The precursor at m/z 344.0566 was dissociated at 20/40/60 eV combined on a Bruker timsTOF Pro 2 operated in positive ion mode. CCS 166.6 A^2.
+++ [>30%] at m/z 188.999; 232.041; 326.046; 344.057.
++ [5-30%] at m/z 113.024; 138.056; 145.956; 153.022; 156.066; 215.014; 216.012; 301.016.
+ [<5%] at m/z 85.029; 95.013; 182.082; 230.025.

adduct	[M+H]+
neutral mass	343.0490
fragments	326.046 C14H14Cl2N3O2+, 301.016 C12H11Cl2N2O3+, 232.041 C9H12Cl2N3+, 188.999 C7H7Cl2N2+, 113.024 C5H5O3+
neutral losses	H2O (water) to 326.046
formula	C14H15Cl2N3O3
smiles	O=C(O)C1CC1C(=O)N1CCN(c2ncc(Cl)cc2Cl)CC1
name	2-[4-(3,5-dichloropyridin-2-yl)piperazine-1-carbonyl]cyclopropane-1-carboxylic acid
